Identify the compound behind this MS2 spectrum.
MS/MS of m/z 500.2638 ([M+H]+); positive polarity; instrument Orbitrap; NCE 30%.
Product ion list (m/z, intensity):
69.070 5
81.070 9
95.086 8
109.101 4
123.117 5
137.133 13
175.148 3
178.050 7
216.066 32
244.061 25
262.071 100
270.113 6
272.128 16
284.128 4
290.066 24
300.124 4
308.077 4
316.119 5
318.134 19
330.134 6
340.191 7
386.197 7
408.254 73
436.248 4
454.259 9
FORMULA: C28H37NO7
GROUPS: carboxylic acid, lactam, phenol, benzene ring, prenyl
SMILES: C(=O)(O)CCC(C(=O)O)N1Cc2c(cc(O)c(CC=C(C)CCC=C(C)CCC=C(C)C)c2O)C1=O
